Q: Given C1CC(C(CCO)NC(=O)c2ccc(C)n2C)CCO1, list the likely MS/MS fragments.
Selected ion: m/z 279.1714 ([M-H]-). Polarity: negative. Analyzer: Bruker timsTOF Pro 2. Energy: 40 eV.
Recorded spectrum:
137.071:100 140.072:15 93.046:6 163.090:6 110.061:6 261.160:5 279.173:3
Ion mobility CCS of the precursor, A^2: 172.5
